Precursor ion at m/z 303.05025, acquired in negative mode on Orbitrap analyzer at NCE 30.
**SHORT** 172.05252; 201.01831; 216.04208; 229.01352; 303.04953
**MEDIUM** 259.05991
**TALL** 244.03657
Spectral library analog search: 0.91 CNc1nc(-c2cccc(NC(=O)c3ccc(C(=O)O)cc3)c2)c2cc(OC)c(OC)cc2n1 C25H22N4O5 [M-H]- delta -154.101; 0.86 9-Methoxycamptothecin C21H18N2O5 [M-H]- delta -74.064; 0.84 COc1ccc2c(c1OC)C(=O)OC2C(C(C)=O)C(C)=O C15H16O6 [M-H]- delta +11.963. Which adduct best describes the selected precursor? [M-H]-. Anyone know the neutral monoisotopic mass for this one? 304.0583. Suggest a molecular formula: C15H12O7. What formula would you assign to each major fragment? 259.05991 C14H11O5-, 244.03657 C13H8O5-, 229.01352 C12H5O5-, 216.04208 C12H8O4-. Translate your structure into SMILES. COc1cc2oc3c(c(=O)c2c(C(=O)O)c1O)COC(C)=C3.
